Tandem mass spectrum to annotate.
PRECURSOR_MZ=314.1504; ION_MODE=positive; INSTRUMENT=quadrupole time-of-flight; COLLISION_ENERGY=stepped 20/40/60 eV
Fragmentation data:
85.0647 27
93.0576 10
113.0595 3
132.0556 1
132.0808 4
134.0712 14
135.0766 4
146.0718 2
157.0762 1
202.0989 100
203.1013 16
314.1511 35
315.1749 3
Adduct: [M+H]+. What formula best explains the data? C17H19N3O3. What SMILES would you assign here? O=C(Nc1cccc(-c2noc(C3CCOCC3)n2)c1)C1CC1.
